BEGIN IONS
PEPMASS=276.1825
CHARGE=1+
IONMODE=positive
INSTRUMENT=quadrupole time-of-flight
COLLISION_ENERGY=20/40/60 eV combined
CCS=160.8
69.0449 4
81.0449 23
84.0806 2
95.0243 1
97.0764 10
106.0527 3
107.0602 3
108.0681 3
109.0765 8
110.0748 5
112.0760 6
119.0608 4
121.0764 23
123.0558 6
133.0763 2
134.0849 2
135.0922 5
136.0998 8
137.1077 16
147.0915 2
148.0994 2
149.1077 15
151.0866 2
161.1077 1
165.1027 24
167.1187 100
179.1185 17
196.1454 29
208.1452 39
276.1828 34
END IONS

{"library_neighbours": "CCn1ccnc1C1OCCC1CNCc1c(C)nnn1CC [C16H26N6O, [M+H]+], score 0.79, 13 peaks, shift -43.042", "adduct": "[M+H]+", "neutral_mass": "275.1746", "formula": "C14H21N5O", "fragments": "208.1452 C11H18N3O+; 196.1454 C10H18N3O+; 167.1187 C9H15N2O+", "smiles": "CCn1ccnc1C1OCCC1CNCc1ncc[nH]1", "name": "{[(2R,3S)-2-(1-ethyl-1H-imidazol-2-yl)oxolan-3-yl]methyl}[(1H-imidazol-2-yl)methyl]amine"}
